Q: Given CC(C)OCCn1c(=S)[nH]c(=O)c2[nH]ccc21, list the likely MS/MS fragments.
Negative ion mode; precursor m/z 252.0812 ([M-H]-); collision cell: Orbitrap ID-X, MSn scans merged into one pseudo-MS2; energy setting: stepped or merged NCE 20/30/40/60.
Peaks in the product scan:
big peaks [above 30% of base peak]: 57.975, 192.023 [C8H6N3OS-], 252.080 [C11H14N3O2S-]
mid-size peaks [5-30%]: 58.996, 91.030, 123.002, 132.020, 166.008 [C6H4N3OS-]
small peaks [below 5%]: 41.998 [CNO-], 134.036
